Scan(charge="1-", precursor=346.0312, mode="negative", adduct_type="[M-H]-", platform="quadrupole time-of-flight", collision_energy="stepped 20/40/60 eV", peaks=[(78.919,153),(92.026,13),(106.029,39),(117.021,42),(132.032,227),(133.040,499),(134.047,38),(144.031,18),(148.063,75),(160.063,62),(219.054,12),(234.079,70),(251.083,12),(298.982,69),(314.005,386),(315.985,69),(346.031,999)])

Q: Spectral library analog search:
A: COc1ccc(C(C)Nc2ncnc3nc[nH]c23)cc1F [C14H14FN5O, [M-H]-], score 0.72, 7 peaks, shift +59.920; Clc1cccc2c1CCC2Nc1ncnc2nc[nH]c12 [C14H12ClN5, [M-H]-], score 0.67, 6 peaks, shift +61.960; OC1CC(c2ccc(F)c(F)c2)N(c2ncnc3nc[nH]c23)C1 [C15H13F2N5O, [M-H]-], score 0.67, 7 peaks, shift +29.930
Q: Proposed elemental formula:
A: C14H14BrN5O
Q: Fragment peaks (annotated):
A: 314.005 C13H9BrN5-, 132.032 C5H2N5-, 78.919 Br-
Q: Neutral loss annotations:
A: CH4O (methanol) to 314.005
Q: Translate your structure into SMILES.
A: COc1cc(Br)ccc1C(C)Nc1ncnc2nc[nH]c12
